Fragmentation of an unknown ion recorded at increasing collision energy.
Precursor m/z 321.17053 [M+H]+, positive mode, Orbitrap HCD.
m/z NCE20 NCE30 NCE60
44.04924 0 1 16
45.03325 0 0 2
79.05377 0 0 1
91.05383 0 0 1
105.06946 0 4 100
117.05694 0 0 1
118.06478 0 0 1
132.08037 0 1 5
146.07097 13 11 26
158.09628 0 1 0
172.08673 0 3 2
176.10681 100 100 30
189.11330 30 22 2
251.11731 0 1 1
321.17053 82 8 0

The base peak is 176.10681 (C11H14NO+) when the collision energy is low and 105.06946 (C8H9+) when it is high.
1. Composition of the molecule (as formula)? C19H20N4O
2. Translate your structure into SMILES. Cc1cccc(CC(=O)NCCn2ccc(-c3ccccn3)n2)c1
